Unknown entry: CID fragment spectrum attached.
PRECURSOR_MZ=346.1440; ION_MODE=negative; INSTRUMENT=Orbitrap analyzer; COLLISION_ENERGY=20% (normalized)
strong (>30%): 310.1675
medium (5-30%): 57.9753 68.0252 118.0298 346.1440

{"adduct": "[M+Cl]-", "formula": "C17H21N5O", "smiles": "CC(C)C(Cn1ccnn1)NC(=O)Cn1ccc2ccccc21"}
